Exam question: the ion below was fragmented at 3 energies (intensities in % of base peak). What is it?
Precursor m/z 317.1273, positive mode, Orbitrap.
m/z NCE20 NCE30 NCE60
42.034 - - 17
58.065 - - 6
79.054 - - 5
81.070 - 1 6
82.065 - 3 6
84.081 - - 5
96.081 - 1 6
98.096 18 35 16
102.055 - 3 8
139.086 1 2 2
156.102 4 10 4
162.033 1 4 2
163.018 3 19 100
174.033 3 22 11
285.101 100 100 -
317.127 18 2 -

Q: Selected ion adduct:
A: [M+H]+
Q: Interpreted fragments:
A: 285.101 C11H17N4O3S+; 174.033 C5H8N3O2S+; 98.096 C6H12N+; 42.034 C2H4N+
Q: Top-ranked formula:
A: C12H20N4O4S
Q: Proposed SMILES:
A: N1(C(=O)OC)CCC(CNS(=O)(=O)c2cn(C)cn2)CC1
